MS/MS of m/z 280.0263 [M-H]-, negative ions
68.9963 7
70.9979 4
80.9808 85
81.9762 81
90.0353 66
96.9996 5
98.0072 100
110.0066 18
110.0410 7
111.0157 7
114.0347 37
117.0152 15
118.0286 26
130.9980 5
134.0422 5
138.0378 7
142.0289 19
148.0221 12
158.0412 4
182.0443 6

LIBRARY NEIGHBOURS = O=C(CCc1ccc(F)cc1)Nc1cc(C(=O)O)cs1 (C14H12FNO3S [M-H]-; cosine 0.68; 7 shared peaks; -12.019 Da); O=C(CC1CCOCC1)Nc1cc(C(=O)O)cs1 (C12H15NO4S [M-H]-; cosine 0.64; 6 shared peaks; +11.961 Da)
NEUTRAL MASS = 281.0333
FORMULA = C10H10F3NO3S
SMILES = CC(CC(=O)Nc1cc(C(=O)O)cs1)C(F)(F)F
INSTRUMENT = Bruker timsTOF Pro 2
COLLISION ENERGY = 60 eV
CCS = 154.7
